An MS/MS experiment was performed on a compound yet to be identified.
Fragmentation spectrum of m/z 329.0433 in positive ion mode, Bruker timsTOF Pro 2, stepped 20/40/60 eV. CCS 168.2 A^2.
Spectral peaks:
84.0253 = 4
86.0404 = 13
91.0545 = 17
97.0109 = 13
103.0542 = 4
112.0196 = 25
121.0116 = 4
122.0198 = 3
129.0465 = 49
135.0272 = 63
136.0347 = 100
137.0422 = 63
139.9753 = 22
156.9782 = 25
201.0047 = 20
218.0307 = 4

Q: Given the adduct [M+H]+, what is the neutral mass? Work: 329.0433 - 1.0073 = 328.0360 Da.
Taking C13H13FN2O3S2 from the 113 candidates at 10 ppm (+2.6 ppm error, RDBE 8).
Breaking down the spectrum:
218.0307 C8H12NO2S2+, loss of C5H2FNO
139.9753 C6H4S2+, loss of C7H10FN2O3
137.0422 C8H9S+, loss of C5H5FN2O3S
129.0465 C5H6FN2O+, loss of C8H8O2S2
112.0196 C5H3FNO+, loss of C8H11NO2S2
97.0109 C5H5S+, loss of C8H9FN2O3S
86.0404 C4H5FN+, loss of C9H9NO3S2
84.0253 C4H3FN+, loss of C9H11NO3S2
Which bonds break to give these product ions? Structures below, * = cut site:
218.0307 *NC1CC(C)S(=O)(=O)c2sccc21
129.0465 *NC(=O)c1cc(F)c[nH]1
112.0196 *C(=O)c1cc(F)c[nH]1
86.0404 *c1cc(F)c[nH]1
The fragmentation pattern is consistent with c1[nH]c(C(=O)NC2CC(C)S(=O)(=O)c3sccc32)cc1F, formula C13H13FN2O3S2.
